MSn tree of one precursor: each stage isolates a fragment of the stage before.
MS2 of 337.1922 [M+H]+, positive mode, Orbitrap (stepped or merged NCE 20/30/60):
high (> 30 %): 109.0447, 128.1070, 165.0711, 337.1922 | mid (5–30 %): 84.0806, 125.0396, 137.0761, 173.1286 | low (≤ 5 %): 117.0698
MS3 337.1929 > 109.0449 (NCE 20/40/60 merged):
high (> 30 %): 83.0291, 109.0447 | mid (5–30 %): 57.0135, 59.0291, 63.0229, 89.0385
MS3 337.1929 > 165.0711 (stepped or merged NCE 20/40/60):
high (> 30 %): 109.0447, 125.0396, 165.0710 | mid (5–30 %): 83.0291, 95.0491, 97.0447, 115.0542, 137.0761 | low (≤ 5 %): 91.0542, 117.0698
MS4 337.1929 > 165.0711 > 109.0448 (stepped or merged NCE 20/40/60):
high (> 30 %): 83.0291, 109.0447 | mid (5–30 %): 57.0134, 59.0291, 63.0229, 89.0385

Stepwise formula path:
C18H26FN2O3+ -(C11H20N2O3)-> C7H6F+
C18H26FN2O3+ -(C8H16N2O2)-> C10H10FO+ -(C3H4O)-> C7H6F+
{"formula": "C18H25FN2O3", "smiles": "CC(C)(C(=O)NC1CCCOc2cc(F)ccc21)N1CCOCC1"}
